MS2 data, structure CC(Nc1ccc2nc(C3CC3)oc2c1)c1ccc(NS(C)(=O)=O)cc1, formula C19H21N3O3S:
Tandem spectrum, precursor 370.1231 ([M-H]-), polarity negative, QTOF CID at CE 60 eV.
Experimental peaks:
strong (>30%): 117.0587 [C8H7N-] 118.0666 [C8H8N-] 158.0487 [C9H6N2O-] 173.0716 [C10H9N2O-] 196.0430 [C9H10NO2S-]
medium (5-30%): 76.9697 [CHO2S-] 78.9850 [CH3O2S-] 116.0506 [C8H6N-] 132.0336 [C7H4N2O-] 145.0408 [C8H5N2O-] 172.0645 [C10H8N2O-] 181.0201 [C8H7NO2S-]
Collision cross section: 205.6
